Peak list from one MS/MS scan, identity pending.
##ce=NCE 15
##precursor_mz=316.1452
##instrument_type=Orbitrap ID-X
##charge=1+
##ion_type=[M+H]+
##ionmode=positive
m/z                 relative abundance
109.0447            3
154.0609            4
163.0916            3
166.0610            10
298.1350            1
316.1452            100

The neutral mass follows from [M+H]+ as 316.1452 - 1.0073 = 315.1379 Da.
Got 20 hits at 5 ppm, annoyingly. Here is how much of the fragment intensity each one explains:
C17H18FN3O2 -1.2 ppm, 100%
C12H19ClFN7 +1.5 ppm, 29%
C12H21N5O3S +4.5 ppm, 65%
C14H19F2N3O3 -4.8 ppm, 93%
In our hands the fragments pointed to C17H18FN3O2: -1.2 ppm, RDBE 10.
Can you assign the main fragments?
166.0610 C7H8N3O2+, loss of C10H11F
154.0609 C6H8N3O2+, loss of C11H11F
109.0447 C7H6F+, loss of C10H13N3O2; fluorobenzyl
Structural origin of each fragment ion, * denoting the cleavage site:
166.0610 *CN(*)C(=O)c1cc(OC)ncn1
154.0609 *N(*)C(=O)c1cc(OC)ncn1
109.0447 *Cc1ccc(F)cc1
These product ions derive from COc1cc(C(=O)N2CCCC2Cc2ccc(F)cc2)ncn1, molecular formula C17H18FN3O2.
